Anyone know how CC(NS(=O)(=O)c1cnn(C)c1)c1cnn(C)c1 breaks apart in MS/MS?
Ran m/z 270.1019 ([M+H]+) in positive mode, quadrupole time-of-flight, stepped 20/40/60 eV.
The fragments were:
               m/z Relative intensity         Annotation
            66.034                 24             C4H4N+
            68.050                 26
            79.981                 34            H2NO2S+
            81.045                 31            C4H5N2+
            82.065                 43
            83.061                288            C4H7N2+
           109.077               1000            C6H9N2+
           110.075                215
           145.007                224         C4H5N2O2S+
           162.034                441         C4H8N3O2S+
           164.029                 27
           188.050                 98        C6H10N3O2S+
           270.102                168       C10H16N5O2S+
Collision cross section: 164.2
